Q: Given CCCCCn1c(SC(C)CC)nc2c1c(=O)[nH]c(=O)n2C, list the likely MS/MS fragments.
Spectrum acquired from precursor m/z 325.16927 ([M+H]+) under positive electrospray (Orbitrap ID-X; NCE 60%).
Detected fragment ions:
199.02840(100%)[C6H7N4O2S+] 128.02756(32%) 156.02248(26%) 269.10674(13%)[C11H17N4O2S+] 99.01882(6%) 158.00184(4%) 43.05421(3%)[C3H7+] 84.05550(3%) 155.03850(3%)[C5H7N4S+] 41.03862(3%)[C3H5+] 138.99603(3%) 174.03352(2%)
